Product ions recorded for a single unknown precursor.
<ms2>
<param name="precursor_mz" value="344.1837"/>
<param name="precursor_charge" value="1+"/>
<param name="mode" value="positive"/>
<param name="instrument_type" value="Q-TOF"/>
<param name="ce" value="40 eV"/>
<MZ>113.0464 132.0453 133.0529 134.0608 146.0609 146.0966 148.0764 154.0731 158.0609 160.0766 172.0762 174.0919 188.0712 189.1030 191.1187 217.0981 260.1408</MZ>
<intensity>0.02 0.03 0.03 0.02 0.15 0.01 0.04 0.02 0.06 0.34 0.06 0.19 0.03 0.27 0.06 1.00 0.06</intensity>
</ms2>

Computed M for [M+H]+: 344.1837 - 1.0073 = 343.1764
Considering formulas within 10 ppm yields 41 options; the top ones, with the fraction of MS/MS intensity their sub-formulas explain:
C11H24F3N7S -0.5 ppm, 100%
C13H22FN7O3 -1.1 ppm, 96%
C16H21N7O2 +2.2 ppm, 100%
C13H25ClF3N5 +4.0 ppm, 98%
Tie-break: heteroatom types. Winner C16H21N7O2 (+2.2 ppm, RDBE 10); runner-up C11H24F3N7S needs more element kinds.
Key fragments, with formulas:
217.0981 C12H13N2O2+, loss of C4H9N5
189.1030 C11H13N2O+, loss of C5H9N5O
174.0919 C11H12NO+, loss of C5H10N6O
160.0766 C10H10NO+, loss of C6H12N6O
146.0609 C9H8NO+, loss of C7H14N6O
Substructures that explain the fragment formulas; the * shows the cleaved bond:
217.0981 *C(=O)N1CC2CC(C1)c1cccc(=O)n1C2
189.1030 *N1CC2CC(C1)c1cccc(=O)n1C2
174.0919 *CC1CC(C*)c2cccc(=O)n2C1
146.0609 *C1CC(*)c2cccc(=O)n2C1
We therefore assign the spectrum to CC(NC(=O)N1CC2CC(C1)c1cccc(=O)n1C2)c1nnnn1C, a compound of formula C16H21N7O2.
